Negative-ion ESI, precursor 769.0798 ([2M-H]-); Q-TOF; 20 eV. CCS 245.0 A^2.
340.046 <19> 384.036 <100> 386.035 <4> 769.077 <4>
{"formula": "C16H13F2NO6S", "precursor_ion": "C32H25F4N2O12S2-", "fragments": "384.036 C16H12F2NO6S-"}
